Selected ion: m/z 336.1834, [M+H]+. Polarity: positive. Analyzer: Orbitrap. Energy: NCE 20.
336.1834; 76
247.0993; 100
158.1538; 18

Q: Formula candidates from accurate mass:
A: C18H26ClN3O (-0.9 ppm), C16H22FN5O2 (+1.1 ppm), C15H27ClFN3O2 (-4.4 ppm); 14 CHNOPSFCl formulas within 5 ppm
Q: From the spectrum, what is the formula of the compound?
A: C18H26ClN3O
Q: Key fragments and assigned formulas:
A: 247.0993 C14H16ClN2+, 158.1538 C9H20NO+
Q: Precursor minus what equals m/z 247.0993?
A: C4H11NO
Q: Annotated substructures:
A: alcohol; tertiary amine; benzene ring; pyridine; aryl chloride
Q: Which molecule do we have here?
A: Hydroxychloroquine
Q: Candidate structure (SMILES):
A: CCN(CCO)CCCC(C)Nc1ccnc2cc(Cl)ccc12
